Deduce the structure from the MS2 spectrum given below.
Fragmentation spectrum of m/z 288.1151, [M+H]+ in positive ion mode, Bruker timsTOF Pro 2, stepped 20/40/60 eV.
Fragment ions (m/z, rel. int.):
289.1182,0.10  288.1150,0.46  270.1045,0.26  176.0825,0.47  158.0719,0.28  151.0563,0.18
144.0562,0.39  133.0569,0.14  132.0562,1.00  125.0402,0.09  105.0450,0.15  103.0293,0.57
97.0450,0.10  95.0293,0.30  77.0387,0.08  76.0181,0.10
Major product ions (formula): 270.1045 C15H13FN3O+, 151.0563 C9H8FO+, 132.0562 C7H6N3+, 105.0450 C6H5N2+, 103.0293 C6H3N2+, 97.0450 C6H6F+, 95.0293 C6H4F+, 76.0181 C5H2N+
Are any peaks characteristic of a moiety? 77.0387 = phenyl
Provide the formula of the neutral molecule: C15H14FN3O2
Calc. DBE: 10
Molecular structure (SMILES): N#Cc1ccc(NCC(O)COc2ccc(F)cc2)nc1
